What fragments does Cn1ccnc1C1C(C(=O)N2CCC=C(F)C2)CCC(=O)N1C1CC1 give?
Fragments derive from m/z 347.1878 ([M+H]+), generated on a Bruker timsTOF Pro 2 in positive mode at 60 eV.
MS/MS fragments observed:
133.077 [999] 161.072 [255] 85.046 [168](C5H6F+) 95.061 [138] 121.077 [98] 118.054 [85] 135.092 [82] 120.069 [63] 132.069 [57] 119.061 [53](C7H7N2+) 83.061 [52](C4H7N2+) 135.056 [52](C7H7N2O+) 189.067 [46](C10H9N2O2+) 107.061 [42] 92.050 [34] 174.103 [29](C10H12N3+)
